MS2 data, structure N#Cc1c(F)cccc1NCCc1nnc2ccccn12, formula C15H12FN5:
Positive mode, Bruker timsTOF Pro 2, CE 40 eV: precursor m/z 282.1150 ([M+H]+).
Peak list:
over 30%: m/z 93.045 / 94.053 / 133.064 / 134.072 / 149.051
5 to 30%: m/z 107.061 / 122.040 / 146.072
up to 5%: m/z 66.034 / 67.042 / 78.034 / 102.034
